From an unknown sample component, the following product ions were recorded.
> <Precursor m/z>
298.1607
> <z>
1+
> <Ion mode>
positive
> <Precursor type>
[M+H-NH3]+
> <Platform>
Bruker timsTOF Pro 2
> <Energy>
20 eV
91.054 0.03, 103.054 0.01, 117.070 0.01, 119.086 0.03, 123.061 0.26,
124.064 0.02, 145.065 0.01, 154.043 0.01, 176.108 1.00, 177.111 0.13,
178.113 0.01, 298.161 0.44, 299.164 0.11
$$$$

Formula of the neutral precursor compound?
C19H23FN2O
Structure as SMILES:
CC(c1ccccc1F)N(C)C(=O)CCC(N)c1ccccc1
